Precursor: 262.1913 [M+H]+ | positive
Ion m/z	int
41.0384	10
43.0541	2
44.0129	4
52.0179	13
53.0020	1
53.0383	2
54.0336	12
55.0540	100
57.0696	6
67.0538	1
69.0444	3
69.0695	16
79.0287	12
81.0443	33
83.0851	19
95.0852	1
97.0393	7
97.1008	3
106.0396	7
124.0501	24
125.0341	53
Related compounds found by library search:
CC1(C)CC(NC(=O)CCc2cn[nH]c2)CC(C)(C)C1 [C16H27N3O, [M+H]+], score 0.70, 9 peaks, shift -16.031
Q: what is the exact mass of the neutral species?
261.1841
Formula:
C15H23N3O
Q: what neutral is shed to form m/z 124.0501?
C10H18
Proposed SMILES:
CC(CCC1CCCCC1)NC(=O)c1cccnn1
Instrument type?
Orbitrap ID-X
CE:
60% (normalized)
